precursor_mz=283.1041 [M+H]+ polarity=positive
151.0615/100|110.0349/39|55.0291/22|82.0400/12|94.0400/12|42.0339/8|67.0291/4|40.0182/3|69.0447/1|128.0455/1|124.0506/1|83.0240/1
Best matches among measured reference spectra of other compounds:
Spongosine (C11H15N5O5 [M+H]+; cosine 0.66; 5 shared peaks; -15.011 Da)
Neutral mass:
282.0964
Neutral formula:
C11H14N4O5
Assigned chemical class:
Nucleosides, nucleotides, and analogues > Purine nucleosides
Enter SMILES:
Cn1cnc2c(ncn2C2OC(CO)C(O)C2O)c1=O
Name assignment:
1-Methylinosine
Instrument:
Orbitrap ID-X, MSn scans merged into one pseudo-MS2
Collision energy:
NCE 15/20/40/60 merged
